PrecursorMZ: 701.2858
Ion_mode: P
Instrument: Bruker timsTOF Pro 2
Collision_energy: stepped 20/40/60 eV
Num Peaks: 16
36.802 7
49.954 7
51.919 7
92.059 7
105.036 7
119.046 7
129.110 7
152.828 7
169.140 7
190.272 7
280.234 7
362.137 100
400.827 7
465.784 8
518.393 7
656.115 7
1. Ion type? [2M+Na]+
2. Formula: C17H22FNO5
3. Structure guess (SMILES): COCc1cc(C(=O)N(CCC(=O)O)CC2CCCO2)ccc1F
